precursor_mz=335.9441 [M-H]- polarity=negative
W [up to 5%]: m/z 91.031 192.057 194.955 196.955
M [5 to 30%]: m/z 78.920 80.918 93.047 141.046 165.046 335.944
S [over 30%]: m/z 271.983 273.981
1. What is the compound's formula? C12H8BrN3O2S
2. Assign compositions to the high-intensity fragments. 93.047 C5H5N2-; 91.031 C5H3N2-; 78.920 Br-
3. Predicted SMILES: c1(NS(=O)(=O)c2ccc(C#N)c(Br)c2)ccccn1
4. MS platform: Bruker timsTOF Pro 2
5. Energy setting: 20/40/60 eV combined
6. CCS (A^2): 161.6
